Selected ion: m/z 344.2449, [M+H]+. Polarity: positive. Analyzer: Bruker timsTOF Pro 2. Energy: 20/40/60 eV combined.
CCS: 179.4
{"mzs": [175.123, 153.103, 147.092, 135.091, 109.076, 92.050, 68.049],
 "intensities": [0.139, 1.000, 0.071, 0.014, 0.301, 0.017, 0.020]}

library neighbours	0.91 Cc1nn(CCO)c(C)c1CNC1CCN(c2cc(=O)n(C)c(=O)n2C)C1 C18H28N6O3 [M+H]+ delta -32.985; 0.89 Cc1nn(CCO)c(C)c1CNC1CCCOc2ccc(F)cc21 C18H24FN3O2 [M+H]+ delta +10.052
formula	C19H29N5O
fragments	175.123 C11H15N2+; 153.103 C8H13N2O+; 147.092 C9H11N2+; 109.076 C6H9N2+
groups	alcohol, secondary amine, pyridine, piperidine, pyrazole
smiles	Cc1nn(CCO)c(C)c1CNCc1cccnc1N1CCCCC1
